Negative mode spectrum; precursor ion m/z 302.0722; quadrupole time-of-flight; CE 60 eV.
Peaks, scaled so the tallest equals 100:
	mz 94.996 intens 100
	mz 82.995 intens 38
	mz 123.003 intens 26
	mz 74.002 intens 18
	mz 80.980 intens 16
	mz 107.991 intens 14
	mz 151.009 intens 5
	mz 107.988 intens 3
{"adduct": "[M-H]-", "formula": "C13H13N5O2S", "groups": "amide, furan, thiophene", "smiles": "CC(NC(=O)Cn1nnc(-c2cccs2)n1)c1ccco1"}
